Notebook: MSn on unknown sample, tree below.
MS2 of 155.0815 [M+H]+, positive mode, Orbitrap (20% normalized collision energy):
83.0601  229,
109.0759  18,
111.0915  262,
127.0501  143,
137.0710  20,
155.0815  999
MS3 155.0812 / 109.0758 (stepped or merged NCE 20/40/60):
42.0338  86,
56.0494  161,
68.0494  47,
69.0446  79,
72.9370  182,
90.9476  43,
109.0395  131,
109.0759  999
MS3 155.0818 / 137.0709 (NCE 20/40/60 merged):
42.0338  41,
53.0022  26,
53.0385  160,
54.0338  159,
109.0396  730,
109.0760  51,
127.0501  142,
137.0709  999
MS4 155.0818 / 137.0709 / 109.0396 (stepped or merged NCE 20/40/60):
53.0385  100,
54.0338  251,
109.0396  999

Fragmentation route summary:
C7H11N2O2+, minus CH2O2 gives C6H9N2+
C7H11N2O2+, minus H2O gives C7H9N2O+, minus C2H4 gives C5H5N2O+
FORMULA: C7H10N2O2
SMILES: n1(CC)ncc(C(=O)O)c1C
